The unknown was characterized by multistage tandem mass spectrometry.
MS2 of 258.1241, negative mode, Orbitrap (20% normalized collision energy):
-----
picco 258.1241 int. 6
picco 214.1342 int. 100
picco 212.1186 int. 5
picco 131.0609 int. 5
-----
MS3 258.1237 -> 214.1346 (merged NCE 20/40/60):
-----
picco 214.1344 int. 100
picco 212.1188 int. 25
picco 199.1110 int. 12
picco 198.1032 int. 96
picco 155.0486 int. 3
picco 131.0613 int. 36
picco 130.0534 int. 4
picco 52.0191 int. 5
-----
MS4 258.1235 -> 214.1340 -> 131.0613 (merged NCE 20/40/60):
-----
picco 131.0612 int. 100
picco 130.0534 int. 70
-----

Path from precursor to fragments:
C14H16N3O2- -(CO2)-> C13H16N3- -(C5H9N)-> C8H7N2-
Adduct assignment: [M-H]-. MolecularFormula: C14H17N3O2. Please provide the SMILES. CC(C)(C)c1cc(C(=O)O)nn1Cc1cccnc1.
